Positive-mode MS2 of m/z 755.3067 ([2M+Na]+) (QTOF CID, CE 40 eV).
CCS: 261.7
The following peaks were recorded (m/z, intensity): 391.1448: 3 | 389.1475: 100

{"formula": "C21H22N2O4", "fragments": "389.1475 C21H22N2NaO4+"}
